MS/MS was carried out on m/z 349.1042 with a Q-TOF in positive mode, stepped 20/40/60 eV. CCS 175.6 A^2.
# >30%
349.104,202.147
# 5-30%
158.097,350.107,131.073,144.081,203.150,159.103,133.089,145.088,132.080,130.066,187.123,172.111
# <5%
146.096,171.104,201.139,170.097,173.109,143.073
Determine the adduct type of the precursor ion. [M+H]+. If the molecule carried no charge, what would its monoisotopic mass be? 348.0966. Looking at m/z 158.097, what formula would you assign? C11H12N+. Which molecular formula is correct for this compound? C17H20N2O2S2. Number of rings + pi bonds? 9. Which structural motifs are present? tertiary amine, aniline nitrogen, sulfonamide, benzene ring, piperidine, thiophene. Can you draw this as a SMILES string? O=S(=O)(c1cccs1)N1c2ccc(C)cc2C2CN(C)CCC21.
